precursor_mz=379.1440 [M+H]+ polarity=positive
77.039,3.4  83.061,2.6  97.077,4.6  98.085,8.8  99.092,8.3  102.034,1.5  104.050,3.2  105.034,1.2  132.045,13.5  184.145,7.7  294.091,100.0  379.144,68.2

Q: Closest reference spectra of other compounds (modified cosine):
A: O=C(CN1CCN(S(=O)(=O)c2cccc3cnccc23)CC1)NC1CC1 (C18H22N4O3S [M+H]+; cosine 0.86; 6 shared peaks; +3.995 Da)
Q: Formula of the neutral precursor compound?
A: C17H22N4O4S
Q: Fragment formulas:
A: 294.091 C13H16N3O3S+; 184.145 C9H18N3O+; 132.045 C8H6NO+; 99.092 C5H11N2+; 98.085 C5H10N2+
Q: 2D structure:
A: O=C(CN1CCN(S(=O)(=O)Cc2noc3ccccc23)CC1)NC1CC1
Q: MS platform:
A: Bruker timsTOF Pro 2
Q: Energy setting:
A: 20/40/60 eV combined
Q: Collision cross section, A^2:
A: 190.8
